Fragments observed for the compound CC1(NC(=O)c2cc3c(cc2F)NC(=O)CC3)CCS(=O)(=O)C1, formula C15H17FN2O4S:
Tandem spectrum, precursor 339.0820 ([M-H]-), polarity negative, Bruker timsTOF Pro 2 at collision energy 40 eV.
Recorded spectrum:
mz,intensity
144.0461,28
145.0410,37
162.0359,45
164.0518,367
177.0597,167
187.0504,40
189.0469,121
190.0670,41
204.0815,25
207.0577,999
245.1101,124
247.0892,204
275.1206,137
339.0829,123
